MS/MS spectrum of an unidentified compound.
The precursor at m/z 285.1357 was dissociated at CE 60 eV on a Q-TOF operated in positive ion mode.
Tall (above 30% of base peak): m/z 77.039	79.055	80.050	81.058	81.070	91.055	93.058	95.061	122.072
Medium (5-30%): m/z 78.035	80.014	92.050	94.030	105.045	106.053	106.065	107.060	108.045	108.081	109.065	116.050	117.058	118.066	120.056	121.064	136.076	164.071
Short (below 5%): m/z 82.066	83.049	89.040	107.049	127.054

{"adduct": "[M+H]+", "neutral_mass": "284.1273", "precursor_ion": "C15H17N4O2+", "fragments": "122.072 C6H8N3+, 120.056 C6H6N3+, 116.050 C8H6N+, 108.081 C7H10N+, 93.058 C6H7N+, 81.058 C5H7N+, 80.050 C5H6N+, 80.014 C4H2NO+", "formula": "C15H16N4O2", "rdbe": "10", "name": "5-{4H,5H,6H,7H,8H-cyclohepta[d][1,2]oxazol-3-yl}-3-(1-methyl-1H-pyrrol-3-yl)-1,2,4-oxadiazole", "smiles": "Cn1ccc(-c2noc(-c3noc4c3CCCCC4)n2)c1"}
